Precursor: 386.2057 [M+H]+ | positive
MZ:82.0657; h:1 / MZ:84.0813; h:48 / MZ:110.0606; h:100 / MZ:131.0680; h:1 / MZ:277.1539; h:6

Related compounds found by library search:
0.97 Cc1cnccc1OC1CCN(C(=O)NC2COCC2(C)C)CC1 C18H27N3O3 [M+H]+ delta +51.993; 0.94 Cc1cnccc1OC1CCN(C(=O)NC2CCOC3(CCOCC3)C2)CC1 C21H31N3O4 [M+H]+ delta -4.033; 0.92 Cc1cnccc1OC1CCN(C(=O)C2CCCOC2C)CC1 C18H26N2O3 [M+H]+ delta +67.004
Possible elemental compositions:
C14H32N3O7P (+1.7 ppm), C19H26F3N3O2 (+1.8 ppm), C16H33ClFN3O2S (+4.7 ppm), C21H33ClFNS (-5.7 ppm), C18H34Cl2FNO2 (+8.7 ppm); 62 CHNOPSFCl formulas within 10 ppm
Predicted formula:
C19H26F3N3O2
SMILES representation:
Cc1cnccc1OC1CCN(C(=O)NC2CCCC(C(F)(F)F)C2)CC1
Which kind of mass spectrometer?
Bruker timsTOF Pro 2
Energy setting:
40 eV
Collision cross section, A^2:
193.2
